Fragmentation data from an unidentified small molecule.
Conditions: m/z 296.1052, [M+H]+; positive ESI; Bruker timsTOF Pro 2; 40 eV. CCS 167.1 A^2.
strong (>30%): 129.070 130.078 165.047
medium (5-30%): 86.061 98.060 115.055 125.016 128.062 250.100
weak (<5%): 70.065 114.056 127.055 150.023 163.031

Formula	C15H18ClNO3
Smiles	O=C(O)CCCC(=O)N1CCCC1c1cccc(Cl)c1
Name	5-[2-(3-chlorophenyl)pyrrolidin-1-yl]-5-oxopentanoic acid
